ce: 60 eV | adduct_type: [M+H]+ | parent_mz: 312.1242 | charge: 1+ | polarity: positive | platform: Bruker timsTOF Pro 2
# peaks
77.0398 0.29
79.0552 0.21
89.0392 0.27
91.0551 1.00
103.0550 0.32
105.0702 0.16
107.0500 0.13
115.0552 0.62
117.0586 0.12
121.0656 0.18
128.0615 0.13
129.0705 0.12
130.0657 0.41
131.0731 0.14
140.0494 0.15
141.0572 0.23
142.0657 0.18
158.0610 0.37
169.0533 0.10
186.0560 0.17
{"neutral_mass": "311.1158", "precursor_ion": "C18H18NO4+", "fragments": "130.0657 C9H8N+; 115.0552 C9H7+; 91.0551 C7H7+", "diagnostic_ions": "77.0398 = phenyl", "formula": "C18H17NO4", "rdbe": "11", "groups": "ester; imide; methoxy; benzene ring", "smiles": "COC(=O)c1ccc(N2C(=O)C3C4C=CC(C4)C3C2=O)c(C)c1"}
